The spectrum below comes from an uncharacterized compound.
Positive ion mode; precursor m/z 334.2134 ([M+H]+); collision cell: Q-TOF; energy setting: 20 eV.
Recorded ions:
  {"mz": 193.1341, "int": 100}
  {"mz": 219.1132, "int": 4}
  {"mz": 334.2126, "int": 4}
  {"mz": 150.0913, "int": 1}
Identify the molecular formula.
C18H27N3O3
Structure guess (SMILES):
COc1ccccc1N1CCN(C(=O)NC(C)C2CCCO2)CC1
Record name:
4-(2-methoxyphenyl)-N-[1-(oxolan-2-yl)ethyl]piperazine-1-carboxamide
